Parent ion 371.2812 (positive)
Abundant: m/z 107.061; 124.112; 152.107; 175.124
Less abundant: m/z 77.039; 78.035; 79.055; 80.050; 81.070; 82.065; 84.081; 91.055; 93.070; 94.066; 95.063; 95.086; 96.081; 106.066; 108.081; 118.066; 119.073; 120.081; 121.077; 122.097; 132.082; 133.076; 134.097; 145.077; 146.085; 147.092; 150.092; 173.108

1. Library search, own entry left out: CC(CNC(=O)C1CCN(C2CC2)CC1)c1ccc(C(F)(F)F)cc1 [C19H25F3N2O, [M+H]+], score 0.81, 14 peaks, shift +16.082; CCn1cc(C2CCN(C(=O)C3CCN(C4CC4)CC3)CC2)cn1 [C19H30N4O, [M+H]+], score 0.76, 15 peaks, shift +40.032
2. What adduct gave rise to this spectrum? [M+H]+
3. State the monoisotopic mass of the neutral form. 370.2733
4. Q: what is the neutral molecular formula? C22H34N4O
5. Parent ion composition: C22H35N4O+
6. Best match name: 1-cyclopropyl-N-ethyl-N-{[1-(pyridin-2-yl)piperidin-4-yl]methyl}piperidine-4-carboxamide
7. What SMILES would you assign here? CCN(CC1CCN(c2ccccn2)CC1)C(=O)C1CCN(C2CC2)CC1
8. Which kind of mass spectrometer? Bruker timsTOF Pro 2
9. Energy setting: 60 eV
10. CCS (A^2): 191.6
